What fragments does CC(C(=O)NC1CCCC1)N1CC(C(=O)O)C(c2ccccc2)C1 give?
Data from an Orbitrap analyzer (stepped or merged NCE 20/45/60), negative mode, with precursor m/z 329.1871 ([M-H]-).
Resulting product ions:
strong (>30%): 329.1872 117.0705
medium (5-30%): 155.1185
weak (<5%): 140.1076 72.0450 138.0920
